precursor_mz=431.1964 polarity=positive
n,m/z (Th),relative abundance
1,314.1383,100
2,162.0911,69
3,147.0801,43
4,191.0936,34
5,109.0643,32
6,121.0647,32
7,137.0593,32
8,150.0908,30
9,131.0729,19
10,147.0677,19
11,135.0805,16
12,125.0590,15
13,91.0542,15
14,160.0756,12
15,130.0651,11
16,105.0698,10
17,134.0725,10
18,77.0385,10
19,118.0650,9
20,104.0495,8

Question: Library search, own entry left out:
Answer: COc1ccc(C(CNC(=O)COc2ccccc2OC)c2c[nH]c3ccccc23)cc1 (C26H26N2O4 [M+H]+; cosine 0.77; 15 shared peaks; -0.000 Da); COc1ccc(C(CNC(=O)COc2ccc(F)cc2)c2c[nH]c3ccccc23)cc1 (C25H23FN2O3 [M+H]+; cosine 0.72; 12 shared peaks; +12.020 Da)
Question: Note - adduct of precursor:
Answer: [M+H]+
Question: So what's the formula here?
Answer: C26H26N2O4
Question: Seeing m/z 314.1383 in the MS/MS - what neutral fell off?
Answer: C8H7N
Question: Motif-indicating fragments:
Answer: 91.0542 = benzyl/tropylium
Question: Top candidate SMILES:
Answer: COc1ccc(OCC(=O)NCC(c2ccc(OC)cc2)c2c[nH]c3ccccc23)cc1
Question: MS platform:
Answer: Orbitrap ID-X, MSn scans merged into one pseudo-MS2
Question: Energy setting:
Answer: merged NCE 20/30/40/60
